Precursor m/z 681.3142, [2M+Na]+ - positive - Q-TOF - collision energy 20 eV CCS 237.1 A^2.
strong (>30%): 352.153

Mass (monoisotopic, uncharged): 329.1639
What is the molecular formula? C16H24FNO5
What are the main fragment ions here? 352.153 C16H24FNNaO5+
